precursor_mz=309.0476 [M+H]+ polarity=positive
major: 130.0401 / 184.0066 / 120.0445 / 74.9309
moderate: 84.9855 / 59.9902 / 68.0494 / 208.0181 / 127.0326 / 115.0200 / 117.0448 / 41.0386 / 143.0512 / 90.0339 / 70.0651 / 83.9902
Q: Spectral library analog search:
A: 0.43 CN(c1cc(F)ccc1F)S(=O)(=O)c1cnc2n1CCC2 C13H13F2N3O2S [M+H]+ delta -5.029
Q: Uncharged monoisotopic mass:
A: 308.0402
Q: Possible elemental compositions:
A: C12H12N4O2S2 (+0.5 ppm), C10H11F6O2P (+0.8 ppm), C10H14FN2O4PS (+2.4 ppm), C7H12F4N4OS2 (+4.7 ppm), C10H17N2O3PS2 (-4.9 ppm); 48 CHNOPSFCl formulas within 5 ppm
Q: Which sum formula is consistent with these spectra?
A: C12H12N4O2S2
Q: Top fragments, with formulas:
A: 143.0512 C5H9N3S+; 127.0326 C5H7N2S+; 117.0448 C7H5N2+; 115.0200 C3H5N3S+; 84.9855 C2HN2S+; 83.9902 C3H2NS+; 41.0386 C3H5+
Q: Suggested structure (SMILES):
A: s1c(CCC)nnc1NC1=NS(=O)(=O)c2ccccc21
Q: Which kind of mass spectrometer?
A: Orbitrap ID-X
Q: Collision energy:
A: 60% (normalized)
